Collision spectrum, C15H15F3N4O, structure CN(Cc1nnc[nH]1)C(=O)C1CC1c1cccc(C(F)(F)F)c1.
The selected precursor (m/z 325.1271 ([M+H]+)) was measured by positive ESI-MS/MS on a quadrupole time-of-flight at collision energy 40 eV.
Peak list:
{"peakList": [[70.0416, 16, "C2H4N3+"], [113.0830, 65, "C4H9N4+"], [115.0552, 3], [116.0629, 8], [127.0554, 12], [144.0578, 67], [145.0459, 5], [159.0426, 4, "C8H6F3+"], [164.0442, 5], [165.0521, 48], [185.0588, 32, "C10H8F3+"], [193.0469, 100, "C11H7F2O+"], [195.0428, 66, "C11H6F3+"], [213.0533, 45, "C11H8F3O+"], [223.0487, 25]]}
Ion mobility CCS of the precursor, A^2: 179.6
